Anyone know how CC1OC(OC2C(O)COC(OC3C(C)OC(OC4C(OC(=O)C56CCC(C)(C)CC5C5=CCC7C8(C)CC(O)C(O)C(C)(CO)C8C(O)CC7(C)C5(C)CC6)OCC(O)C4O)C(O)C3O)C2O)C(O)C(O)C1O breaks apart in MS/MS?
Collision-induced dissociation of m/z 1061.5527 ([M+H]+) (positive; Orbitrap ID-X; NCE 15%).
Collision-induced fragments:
97.028 : 15 <C5H5O2+> | 111.044 : 36 <C6H7O2+> | 115.039 : 12 <C5H7O3+> | 129.055 : 13 <C6H9O3+> | 225.076 : 40 | 239.092 : 19 | 243.087 : 35 <C11H15O6+> | 257.102 : 22 | 261.098 : 11 <C11H17O7+> | 279.108 : 100 <C11H19O8+> | 293.124 : 69 <C12H21O8+> | 389.145 : 20 <C17H25O10+> | 405.315 : 15 | 425.166 : 14 <C17H29O12+> | 433.311 : 17 | 439.323 : 26 <C29H43O3+> | 451.322 : 60 <C30H43O3+> | 469.332 : 88 <C30H45O4+> | 487.342 : 26 <C30H47O5+> | 633.401 : 17 <C36H57O9+>
